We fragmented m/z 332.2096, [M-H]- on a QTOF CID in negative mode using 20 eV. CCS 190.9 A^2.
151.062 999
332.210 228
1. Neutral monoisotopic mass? 333.2165
2. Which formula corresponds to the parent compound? C17H27N5O2
3. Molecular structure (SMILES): CCc1nc(CNC(=O)N2CC3(CCC3)C2C2CCOCC2)n[nH]1
